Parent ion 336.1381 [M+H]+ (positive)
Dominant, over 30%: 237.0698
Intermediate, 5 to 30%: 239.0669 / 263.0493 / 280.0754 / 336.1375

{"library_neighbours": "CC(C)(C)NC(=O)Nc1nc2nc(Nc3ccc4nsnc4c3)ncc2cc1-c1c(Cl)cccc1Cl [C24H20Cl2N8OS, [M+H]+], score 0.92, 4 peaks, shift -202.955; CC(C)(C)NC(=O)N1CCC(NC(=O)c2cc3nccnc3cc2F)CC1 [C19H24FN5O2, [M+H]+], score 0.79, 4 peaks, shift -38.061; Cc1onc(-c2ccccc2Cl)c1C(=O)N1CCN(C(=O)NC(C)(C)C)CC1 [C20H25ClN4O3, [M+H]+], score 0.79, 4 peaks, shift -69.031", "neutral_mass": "335.1304", "formula": "C16H21N3O3S", "fragments": "280.0754 C12H14N3O3S+, 263.0493 C12H11N2O3S+, 237.0698 C11H13N2O2S+", "neutral_losses": "C4H8 (butene) to 280.0754", "groups": "methoxy, urea, benzene ring, thiazole", "name": "3-tert-butyl-1-[4-(2,4-dimethoxyphenyl)-1,3-thiazol-2-yl]urea", "smiles": "COc1ccc(-c2csc(NC(=O)NC(C)(C)C)n2)c(OC)c1", "instrument": "Bruker timsTOF Pro 2", "collision_energy": "20 eV", "ccs": "181.6"}
